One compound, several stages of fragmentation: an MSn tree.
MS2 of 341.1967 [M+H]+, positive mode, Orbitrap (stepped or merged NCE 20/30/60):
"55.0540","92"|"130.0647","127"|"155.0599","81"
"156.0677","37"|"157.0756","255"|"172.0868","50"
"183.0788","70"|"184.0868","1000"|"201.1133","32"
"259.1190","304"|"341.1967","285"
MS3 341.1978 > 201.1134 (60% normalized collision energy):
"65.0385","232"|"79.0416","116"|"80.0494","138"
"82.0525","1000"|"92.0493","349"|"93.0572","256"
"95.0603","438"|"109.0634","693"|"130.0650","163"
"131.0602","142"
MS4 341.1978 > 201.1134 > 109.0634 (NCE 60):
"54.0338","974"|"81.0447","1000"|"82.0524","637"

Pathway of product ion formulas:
C19H25N4O2+ -(C8H12O2)-> C11H13N4+ -(C6H6N)-> C5H7N3+
FORMULA	C19H24N4O2
SMILES	O=C(COC1CCCCC1)N1CCc2[nH]cnc2C1c1cccnc1
